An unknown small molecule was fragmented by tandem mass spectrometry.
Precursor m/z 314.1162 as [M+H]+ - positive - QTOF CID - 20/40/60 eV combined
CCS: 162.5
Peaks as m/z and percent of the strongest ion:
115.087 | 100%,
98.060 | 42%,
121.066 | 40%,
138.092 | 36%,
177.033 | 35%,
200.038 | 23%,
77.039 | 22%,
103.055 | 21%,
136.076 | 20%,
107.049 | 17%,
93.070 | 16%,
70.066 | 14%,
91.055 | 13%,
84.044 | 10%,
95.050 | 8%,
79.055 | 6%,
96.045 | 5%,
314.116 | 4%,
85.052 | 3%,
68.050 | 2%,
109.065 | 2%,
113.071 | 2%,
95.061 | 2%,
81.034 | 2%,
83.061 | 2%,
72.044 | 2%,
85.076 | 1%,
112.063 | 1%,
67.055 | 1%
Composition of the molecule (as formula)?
C13H19N3O4S
Identify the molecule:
2-(furan-2-yl)-N-[(5-oxopyrrolidin-2-yl)methyl]pyrrolidine-1-sulfonamide
Identify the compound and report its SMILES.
O=C1CCC(CNS(=O)(=O)N2CCCC2c2ccco2)N1
